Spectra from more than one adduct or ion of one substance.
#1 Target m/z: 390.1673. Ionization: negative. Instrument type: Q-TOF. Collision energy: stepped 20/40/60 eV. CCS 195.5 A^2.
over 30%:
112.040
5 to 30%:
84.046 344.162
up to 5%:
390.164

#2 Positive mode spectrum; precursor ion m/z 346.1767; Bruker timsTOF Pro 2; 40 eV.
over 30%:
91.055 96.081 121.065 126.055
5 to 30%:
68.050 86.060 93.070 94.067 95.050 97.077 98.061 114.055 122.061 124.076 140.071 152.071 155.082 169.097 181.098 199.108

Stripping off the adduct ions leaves 345.1691 from 390.1673 as [M+HCOO]-; 345.1694 from 346.1767 as [M+H]+.
Formula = C18H23N3O4
Fragments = from the [M+HCOO]- precursor, 344.162 C18H22N3O4-; 112.040 C5H6NO2-; 84.046 C4H6NO-
Smiles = CNC(=O)C1CC(=O)N(C2CN(C(=O)COc3ccc(C)cc3)C2)C1
